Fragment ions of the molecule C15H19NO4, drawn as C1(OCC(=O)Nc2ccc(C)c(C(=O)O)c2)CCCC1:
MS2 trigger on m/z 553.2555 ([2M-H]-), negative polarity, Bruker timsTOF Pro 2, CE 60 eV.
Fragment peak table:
strong (>30%): 106.062 146.061 [C9H8NO-] 164.072 [C9H10NO2-]
